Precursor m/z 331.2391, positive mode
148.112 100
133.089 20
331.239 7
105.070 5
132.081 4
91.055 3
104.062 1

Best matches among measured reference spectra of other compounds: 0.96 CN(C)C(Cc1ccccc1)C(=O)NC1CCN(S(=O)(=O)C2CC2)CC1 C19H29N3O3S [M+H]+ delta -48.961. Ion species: [M+H]+. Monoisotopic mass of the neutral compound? 330.2307. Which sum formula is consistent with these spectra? C20H30N2O2. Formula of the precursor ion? C20H31N2O2+. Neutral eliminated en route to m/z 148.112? C10H17NO2. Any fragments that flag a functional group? 91.055 = benzyl/tropylium. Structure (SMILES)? CCOC1CC2(CCN(C(=O)C(Cc3ccccc3)N(C)C)C2)C1. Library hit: 2-(dimethylamino)-1-{2-ethoxy-6-azaspiro[3.4]octan-6-yl}-3-phenylpropan-1-one. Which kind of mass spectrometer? Bruker timsTOF Pro 2. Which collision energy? stepped 20/40/60 eV. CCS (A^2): 185.0.
